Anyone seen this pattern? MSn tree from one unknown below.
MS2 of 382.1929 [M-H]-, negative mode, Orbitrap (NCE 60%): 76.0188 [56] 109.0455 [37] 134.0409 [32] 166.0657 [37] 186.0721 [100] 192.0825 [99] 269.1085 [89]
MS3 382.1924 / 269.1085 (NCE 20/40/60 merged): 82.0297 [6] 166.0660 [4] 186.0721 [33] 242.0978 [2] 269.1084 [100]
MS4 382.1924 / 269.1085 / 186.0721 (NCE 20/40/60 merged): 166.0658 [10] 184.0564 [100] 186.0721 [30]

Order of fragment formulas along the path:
C22H25FN3O2-, minus C3H12FNO2 gives C19H13N2-
Question: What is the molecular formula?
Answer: C22H26FN3O2
Question: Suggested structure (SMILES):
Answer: Cc1c(F)cc(C(=O)NC2CC2)cc1-c1ccc(C(=O)NCC(C)(C)C)cn1
Question: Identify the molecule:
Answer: Losmapimod
